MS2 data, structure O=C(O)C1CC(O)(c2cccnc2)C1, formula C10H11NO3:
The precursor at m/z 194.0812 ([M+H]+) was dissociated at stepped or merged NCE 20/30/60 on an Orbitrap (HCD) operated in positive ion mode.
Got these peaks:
# tall
80.0491 [C5H6N+], 122.0597 [C7H8NO+], 194.0811 [C10H12NO3+]
# medium
148.0754 [C9H10NO+], 176.0705 [C10H10NO2+]
# short
79.0412 [C5H5N+]
